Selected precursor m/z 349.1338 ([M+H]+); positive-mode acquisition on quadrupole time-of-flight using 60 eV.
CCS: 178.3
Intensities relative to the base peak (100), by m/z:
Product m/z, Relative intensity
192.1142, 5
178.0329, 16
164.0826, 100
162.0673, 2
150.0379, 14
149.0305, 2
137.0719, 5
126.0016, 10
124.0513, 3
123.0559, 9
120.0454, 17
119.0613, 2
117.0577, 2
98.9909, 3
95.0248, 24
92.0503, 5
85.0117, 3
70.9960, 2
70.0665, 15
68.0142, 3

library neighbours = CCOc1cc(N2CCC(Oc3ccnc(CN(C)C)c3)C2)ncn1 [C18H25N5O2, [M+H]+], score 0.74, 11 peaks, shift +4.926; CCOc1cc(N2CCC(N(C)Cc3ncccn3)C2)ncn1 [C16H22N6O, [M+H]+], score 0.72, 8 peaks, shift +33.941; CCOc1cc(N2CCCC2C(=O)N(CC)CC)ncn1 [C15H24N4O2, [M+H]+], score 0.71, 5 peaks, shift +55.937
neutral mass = 348.1256
formula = C16H20N4O3S
fragments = 178.0329 C9H8NOS+, 164.0826 C8H10N3O+, 150.0379 C8H8NS+, 137.0719 C7H9N2O+, 126.0016 C5H4NOS+, 123.0559 C6H7N2O+, 95.0248 C4H3N2O+, 70.0665 C4H8N+
smiles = CCOc1cc(N2CCCC2c2nc(C(=O)OC)c(C)s2)ncn1
